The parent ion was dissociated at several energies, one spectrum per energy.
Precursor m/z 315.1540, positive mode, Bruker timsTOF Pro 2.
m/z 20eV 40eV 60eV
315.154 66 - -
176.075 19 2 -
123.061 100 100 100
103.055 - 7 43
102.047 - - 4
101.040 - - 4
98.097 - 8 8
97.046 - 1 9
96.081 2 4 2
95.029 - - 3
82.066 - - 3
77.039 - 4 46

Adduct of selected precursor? [M+H]+
Which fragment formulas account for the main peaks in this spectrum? 176.075 C7H14NO2S+, 123.061 C8H8F+, 103.055 C8H7+, 77.039 C6H5+
Which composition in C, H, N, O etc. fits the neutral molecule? C15H23FN2O2S
Structural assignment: Cc1ccc(CNC2CCN(S(C)(=O)=O)CC2C)cc1F
